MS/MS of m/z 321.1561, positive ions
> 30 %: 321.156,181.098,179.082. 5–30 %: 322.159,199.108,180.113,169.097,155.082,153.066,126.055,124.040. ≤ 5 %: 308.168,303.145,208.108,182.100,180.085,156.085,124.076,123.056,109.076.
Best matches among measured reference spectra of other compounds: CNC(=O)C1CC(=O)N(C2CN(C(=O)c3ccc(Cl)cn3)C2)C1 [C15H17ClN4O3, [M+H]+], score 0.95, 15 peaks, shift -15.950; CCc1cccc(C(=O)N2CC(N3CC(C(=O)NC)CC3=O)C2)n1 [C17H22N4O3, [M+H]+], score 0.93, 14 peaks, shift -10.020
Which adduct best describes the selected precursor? [M+H]+
Q: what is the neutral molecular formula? C15H20N4O4
Fragmentation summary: 181.098 C9H13N2O2+; 180.113 C9H14N3O+; 179.082 C9H11N2O2+; 169.097 C8H13N2O2+; 155.082 C7H11N2O2+; 153.066 C7H9N2O2+; 126.055 C6H8NO2+; 124.040 C6H6NO2+
Report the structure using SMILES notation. CCc1ocnc1C(=O)N1CC(N2CC(C(=O)NC)CC2=O)C1
MS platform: Bruker timsTOF Pro 2
CE: 20 eV
CCS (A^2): 168.4
